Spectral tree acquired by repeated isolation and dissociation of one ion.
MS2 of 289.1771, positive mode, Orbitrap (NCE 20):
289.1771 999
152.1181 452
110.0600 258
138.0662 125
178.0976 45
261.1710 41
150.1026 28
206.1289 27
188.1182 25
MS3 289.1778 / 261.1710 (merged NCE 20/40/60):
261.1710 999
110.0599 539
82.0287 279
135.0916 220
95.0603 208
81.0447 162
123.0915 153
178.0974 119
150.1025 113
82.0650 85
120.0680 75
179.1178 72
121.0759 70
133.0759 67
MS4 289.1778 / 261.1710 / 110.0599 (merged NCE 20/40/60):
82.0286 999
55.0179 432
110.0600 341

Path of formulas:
C14H21N6O+, minus N2 gives C14H21N4O+, minus C8H13N3 gives C6H8NO+
1. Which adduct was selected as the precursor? [M+H]+
2. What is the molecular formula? C14H20N6O
3. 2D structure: C(C)n1cc(CC(=O)N2CCCC(c3ncc[nH]3)C2)nn1
